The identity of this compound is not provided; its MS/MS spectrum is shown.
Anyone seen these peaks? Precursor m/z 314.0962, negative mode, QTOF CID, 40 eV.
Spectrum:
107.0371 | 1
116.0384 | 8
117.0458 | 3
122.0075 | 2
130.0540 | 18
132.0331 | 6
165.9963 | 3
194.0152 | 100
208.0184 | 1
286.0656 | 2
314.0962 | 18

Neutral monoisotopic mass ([M-H]-): 314.0962 + 1.0073 = 315.1035 Da
Formula: C16H17N3O2S, -2.1 ppm, RDBE 10 (one of 48 candidates at 10 ppm).
Fragment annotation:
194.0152 C8H6N2O2S-, loss of C8H10N
165.9963 C7H4NO2S-, loss of C9H12N2
130.0540 C8H6N2-, loss of C8H10NO2S
116.0384 C7H4N2-, loss of C9H12NO2S
Bond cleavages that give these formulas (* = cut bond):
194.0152 *CC1=Nc2ccccc2S(=O)(=O)N1
The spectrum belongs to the C16H17N3O2S compound CCN(CC1=Nc2ccccc2S(=O)(=O)N1)c1ccccc1.
